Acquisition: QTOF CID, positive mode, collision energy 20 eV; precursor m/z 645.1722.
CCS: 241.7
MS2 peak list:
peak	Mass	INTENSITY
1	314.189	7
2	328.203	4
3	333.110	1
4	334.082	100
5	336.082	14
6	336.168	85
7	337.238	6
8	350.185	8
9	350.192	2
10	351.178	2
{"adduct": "[2M+Na]+", "formula": "C15H18ClNO4"}
